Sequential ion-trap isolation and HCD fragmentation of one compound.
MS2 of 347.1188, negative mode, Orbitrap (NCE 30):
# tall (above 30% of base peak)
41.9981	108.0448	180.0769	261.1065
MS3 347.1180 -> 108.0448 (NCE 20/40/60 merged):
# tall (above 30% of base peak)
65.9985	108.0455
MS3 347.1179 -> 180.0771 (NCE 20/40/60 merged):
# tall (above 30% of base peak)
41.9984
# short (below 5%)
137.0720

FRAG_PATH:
C16H19N4O3S- -(C8H9NOS)-> C8H10N3O2-
adduct	[M-H]-
formula	C16H20N4O3S
smiles	[nH]1c(=O)c(CNC(=O)NC(C)Cc2ccsc2)cn(C2CC2)c1=O
